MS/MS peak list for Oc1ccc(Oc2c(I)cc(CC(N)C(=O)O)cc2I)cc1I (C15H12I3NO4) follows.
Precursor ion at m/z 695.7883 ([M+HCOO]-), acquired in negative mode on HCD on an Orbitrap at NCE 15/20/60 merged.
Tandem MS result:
72.0087:3 (C2H2NO2-), 126.9045:100 (I-), 632.7550:3 (C15H8I3O4-), 649.7816:15 (C15H11I3NO4-)
